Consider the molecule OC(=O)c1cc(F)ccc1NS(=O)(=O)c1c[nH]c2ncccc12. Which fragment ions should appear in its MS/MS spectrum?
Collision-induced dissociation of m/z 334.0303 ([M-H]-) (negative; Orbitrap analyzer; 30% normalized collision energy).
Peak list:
m/z 117.0453 I 44 = C7H5N2-; m/z 152.0146 I 12; m/z 154.0303 I 18; m/z 199.0670 I 13; m/z 215.9765 I 22; m/z 226.0779 I 22; m/z 254.0728 I 10; m/z 290.0398 I 100 = C13H9FN3O2S-
